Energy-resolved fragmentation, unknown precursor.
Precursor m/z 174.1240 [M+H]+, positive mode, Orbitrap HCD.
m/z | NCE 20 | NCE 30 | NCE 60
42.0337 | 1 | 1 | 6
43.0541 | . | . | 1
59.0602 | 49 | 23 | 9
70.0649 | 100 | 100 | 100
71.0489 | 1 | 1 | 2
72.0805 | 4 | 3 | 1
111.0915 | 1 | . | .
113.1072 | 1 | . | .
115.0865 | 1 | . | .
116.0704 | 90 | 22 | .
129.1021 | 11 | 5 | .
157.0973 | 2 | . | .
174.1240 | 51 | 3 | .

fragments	129.1021 C6H13N2O+; 116.0704 C5H10NO2+; 70.0649 C4H8N+; 59.0602 C2H7N2+
formula	C7H15N3O2
class	Amino acids, peptides, and analogues
smiles	CC(N)=NCCCC(N)C(=O)O
name	N5-(1-Iminoethyl)ornithine
